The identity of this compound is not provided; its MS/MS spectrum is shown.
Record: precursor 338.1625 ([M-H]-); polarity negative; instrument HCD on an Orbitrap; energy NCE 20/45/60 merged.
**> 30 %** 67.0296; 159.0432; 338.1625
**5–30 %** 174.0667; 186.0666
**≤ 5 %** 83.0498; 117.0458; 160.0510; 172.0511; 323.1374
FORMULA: C18H21N5O2
SMILES: c12ncnc(NC3CC(Cn4ccnc4)CC3O)c1cccc2OC
